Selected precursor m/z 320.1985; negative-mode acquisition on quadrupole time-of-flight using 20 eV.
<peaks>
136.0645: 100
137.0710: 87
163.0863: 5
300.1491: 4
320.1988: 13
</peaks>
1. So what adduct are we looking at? [M-H]-
2. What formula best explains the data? C17H27N3O3
3. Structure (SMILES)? Cc1n[nH]c(C)c1C1COCCN1C(=O)COC1CCCCC1
